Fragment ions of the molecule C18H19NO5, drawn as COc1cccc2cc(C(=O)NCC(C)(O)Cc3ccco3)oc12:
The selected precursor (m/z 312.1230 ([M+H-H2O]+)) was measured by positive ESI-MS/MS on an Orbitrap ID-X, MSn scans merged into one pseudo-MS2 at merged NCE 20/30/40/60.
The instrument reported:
	175.0390 | 622 (C10H7O3+)
	121.0645 | 1000 (C8H9O+)
	119.0490 | 235 (C8H7O+)
	93.0697 | 307 (C7H9+)
	91.0541 | 259 (C7H7+)
	89.0385 | 401 (C7H5+)
	77.0384 | 317 (C6H5+)
	51.0229 | 240 (C4H3+)
